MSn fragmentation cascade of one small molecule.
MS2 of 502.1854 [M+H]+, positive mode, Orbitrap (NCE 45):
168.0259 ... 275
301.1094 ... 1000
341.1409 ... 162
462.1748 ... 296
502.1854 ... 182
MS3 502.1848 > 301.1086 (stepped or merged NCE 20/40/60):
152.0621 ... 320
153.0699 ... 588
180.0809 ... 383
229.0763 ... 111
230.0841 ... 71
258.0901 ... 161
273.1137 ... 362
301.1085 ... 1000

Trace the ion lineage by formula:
C28H23F3N5O+ -(C10H10F3N)-> C18H13N4O+
Suggest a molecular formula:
C28H22F3N5O
Resolved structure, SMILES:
Cc1ccc(C(=O)Nc2cccc(C(F)(F)F)c2)cc1-c1ccc2c(-c3cnn(C4CC4)c3)n[nH]c2c1
Chemical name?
FGFR1/DDR2 inhibitor 1
